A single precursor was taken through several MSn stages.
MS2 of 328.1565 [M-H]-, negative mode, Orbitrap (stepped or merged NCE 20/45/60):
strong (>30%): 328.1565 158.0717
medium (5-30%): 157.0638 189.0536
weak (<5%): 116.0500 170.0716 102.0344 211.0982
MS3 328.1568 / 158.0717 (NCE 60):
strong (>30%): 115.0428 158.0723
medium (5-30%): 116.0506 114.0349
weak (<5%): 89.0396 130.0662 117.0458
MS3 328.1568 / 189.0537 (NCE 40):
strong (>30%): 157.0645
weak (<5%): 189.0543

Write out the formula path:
C20H18N5-, minus C11H10N2 gives C9H8N3-
formula: C20H19N5
smiles: N#Cc1ccc(CN2CCCC2c2nc(-c3ccccc3)n[nH]2)cc1
